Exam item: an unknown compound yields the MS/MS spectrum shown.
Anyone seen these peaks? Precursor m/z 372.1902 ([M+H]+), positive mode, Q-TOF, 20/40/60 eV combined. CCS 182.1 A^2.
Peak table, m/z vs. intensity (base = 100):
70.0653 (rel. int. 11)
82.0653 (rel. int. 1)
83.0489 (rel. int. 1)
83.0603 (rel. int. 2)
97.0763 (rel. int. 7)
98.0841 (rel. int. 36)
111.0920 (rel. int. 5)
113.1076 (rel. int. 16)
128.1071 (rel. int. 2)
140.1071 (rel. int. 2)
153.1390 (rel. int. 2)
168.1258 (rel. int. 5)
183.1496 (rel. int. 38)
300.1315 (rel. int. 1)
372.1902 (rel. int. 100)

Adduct [M+H]+ -> M = 372.1902 - 1.0073 = 371.1829 Da
The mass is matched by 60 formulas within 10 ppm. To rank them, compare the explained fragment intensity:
C16H21N9O2 +3.0 ppm, 99%
C12H26FN5O7 +3.5 ppm, 99%
C15H25N5O6 +6.6 ppm, 99%
C18H24F3N3O2 +2.3 ppm, 98%
Both C18H24F3N3O2 and C16H21N9O2 account for the product ions equally. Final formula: C18H24F3N3O2 (+2.3 ppm, RDBE 7).
Annotated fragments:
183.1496 C10H19N2O+, loss of C8H6F3NO
168.1258 C9H16N2O+, loss of C9H9F3NO
113.1076 C6H13N2+, loss of C12H12F3NO2
111.0920 C6H11N2+, loss of C12H14F3NO2
98.0841 C5H10N2+, loss of C13H15F3NO2
97.0763 C5H9N2+, loss of C13H16F3NO2
70.0653 C4H8N+, loss of C14H17F3N2O2
Cleaved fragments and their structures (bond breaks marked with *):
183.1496 *CN1CCN(CC2CCOC2)CC1
168.1258 *N1CCN(CC2CCOC2)CC1
113.1076 *CN1CCN(C*)CC1
111.0920 *CN1CCN(C*)CC1
The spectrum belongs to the C18H24F3N3O2 compound O=C(CN1CCN(CC2CCOC2)CC1)Nc1ccccc1C(F)(F)F.
